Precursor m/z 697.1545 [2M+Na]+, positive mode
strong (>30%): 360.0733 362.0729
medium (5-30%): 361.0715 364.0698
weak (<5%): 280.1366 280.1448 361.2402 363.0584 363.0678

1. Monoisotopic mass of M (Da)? 337.0829
2. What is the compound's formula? C15H16ClN3O4
3. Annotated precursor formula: C30H32Cl2N6NaO8+
4. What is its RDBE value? 9
5. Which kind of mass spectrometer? Bruker timsTOF Pro 2
6. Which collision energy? 40 eV
7. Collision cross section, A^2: 250.0
